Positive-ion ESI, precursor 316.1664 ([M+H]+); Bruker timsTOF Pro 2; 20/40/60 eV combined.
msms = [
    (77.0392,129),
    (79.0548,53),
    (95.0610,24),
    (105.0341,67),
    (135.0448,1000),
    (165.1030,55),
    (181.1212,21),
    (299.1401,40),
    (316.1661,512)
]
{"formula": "C17H21N3O3", "smiles": "Cn1cc(C2OCCCC2NCc2cccc3c2OCO3)cn1"}
